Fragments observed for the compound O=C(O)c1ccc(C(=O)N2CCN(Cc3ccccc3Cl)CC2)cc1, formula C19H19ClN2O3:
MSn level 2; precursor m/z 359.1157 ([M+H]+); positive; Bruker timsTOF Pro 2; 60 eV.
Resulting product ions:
>30% | 125.0159 [C7H6Cl+]
5-30% | 149.0256 121.0286 [C7H5O2+] 99.0001 89.0389 [C7H5+]
<5% | 93.0339 [C6H5O+] 90.0465 [C7H6+]
Ion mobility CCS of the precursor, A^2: 189.7
